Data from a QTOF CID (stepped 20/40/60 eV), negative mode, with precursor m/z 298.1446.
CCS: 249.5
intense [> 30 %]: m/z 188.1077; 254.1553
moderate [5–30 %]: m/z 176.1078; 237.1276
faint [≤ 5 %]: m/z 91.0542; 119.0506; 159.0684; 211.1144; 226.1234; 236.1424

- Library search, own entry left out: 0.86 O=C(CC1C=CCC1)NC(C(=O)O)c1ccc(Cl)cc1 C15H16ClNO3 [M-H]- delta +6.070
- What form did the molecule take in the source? [M-H]-
- Possible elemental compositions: C18H21NO3 (-0.9 ppm), C10H23ClFN5O2 (-1.9 ppm), C13H22ClN5O (+2.0 ppm), C11H21N7OS (-3.2 ppm), C11H27ClN3O2P (-3.6 ppm); 27 CHNOPSFCl formulas within 10 ppm
- Neutral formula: C18H21NO3
- What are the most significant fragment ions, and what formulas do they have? 254.1553 C17H20NO-; 237.1276 C17H17O-; 188.1077 C12H14NO-; 176.1078 C11H14NO-; 159.0684 C10H9NO-
- What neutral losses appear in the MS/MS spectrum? CO2 (carbon dioxide) to 254.1553
- SMILES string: CCC(NC(=O)C1CC2C=CC1C2)(C(=O)O)c1ccccc1
